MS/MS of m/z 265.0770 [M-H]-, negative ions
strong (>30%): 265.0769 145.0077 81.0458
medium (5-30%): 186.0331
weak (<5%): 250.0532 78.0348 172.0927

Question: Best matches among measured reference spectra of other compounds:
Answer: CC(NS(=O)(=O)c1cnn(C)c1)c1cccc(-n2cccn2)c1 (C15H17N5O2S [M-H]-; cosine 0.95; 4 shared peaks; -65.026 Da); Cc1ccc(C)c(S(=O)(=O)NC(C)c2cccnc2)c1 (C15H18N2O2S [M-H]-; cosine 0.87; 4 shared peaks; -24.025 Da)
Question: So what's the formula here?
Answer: C11H14N4O2S
Question: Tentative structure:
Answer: CC(NS(=O)(=O)c1cnn(C)c1)c1cccnc1
Question: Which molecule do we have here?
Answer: 1-methyl-N-[1-(pyridin-3-yl)ethyl]-1H-pyrazole-4-sulfonamide
Question: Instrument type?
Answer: Bruker timsTOF Pro 2
Question: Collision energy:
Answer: 20/40/60 eV combined
Question: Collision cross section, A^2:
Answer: 158.6
